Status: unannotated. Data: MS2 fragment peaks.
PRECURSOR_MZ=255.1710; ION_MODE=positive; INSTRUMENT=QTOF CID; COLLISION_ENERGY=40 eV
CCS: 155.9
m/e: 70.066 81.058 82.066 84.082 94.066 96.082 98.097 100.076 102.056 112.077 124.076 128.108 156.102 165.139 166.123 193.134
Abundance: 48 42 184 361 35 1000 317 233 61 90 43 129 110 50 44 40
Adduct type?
[M+H]+
Predicted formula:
C13H22N2O3
Proposed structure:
COCC(=O)N1CCCC(N2CCCCC2=O)C1
